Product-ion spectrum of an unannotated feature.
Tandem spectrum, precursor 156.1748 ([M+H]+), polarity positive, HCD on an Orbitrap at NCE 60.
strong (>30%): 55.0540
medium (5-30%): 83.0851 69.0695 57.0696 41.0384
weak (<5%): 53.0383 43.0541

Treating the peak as [M+H]+ leaves a neutral of 156.1748 - 1.0073 = 155.1675 Da.
The 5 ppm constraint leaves C10H21N alone (+0.8 ppm, RDBE 1).
Given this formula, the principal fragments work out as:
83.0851 C6H11+, loss of C4H11N
69.0695 C5H9+, loss of C5H13N
57.0696 C4H9+, loss of C6H13N; butyl cation
55.0540 C4H7+, loss of C6H15N
43.0541 C3H7+, loss of C7H15N
41.0384 C3H5+, loss of C7H17N
Hence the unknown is CC1CCC(C(C)C)C(N)C1, corresponding to C10H21N.
